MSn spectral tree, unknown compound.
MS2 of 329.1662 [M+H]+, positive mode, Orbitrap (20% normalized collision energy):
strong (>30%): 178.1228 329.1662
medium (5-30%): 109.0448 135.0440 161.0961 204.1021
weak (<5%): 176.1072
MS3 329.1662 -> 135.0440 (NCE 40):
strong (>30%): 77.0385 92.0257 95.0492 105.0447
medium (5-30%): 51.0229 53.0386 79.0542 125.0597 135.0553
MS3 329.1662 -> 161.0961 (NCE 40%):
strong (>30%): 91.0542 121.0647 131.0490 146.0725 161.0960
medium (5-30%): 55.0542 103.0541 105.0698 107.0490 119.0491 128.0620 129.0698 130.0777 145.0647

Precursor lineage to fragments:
C19H22FN2O2+ -(C8H9FN2O)-> C11H13O+
Formula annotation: C19H21FN2O2. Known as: N-[(4-fluorophenyl)methyl]-3-(4-methoxyphenyl)pyrrolidine-1-carboxamide. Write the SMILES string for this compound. N(Cc1ccc(F)cc1)C(=O)N1CCC(c2ccc(OC)cc2)C1.
